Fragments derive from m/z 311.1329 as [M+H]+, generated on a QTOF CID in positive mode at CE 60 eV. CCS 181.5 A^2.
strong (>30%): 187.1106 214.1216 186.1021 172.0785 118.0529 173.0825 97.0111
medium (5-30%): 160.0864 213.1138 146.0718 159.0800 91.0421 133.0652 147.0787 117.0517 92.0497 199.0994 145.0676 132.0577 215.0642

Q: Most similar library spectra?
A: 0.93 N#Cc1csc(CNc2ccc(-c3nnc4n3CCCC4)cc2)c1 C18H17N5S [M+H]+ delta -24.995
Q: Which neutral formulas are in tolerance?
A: C17H18N4S (+1.3 ppm), C19H19ClN2 (+6.3 ppm), C13H20F2O6 (+9.1 ppm), C14H22N4S2 (-9.6 ppm); 37 CHNOPSFCl formulas within 10 ppm
Q: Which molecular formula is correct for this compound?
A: C17H18N4S
Q: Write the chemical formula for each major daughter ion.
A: 214.1216 C12H14N4+, 187.1106 C11H13N3+, 186.1021 C11H12N3+
Q: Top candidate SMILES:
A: c1cc(CNc2ccc(-c3nnc4n3CCCC4)cc2)cs1
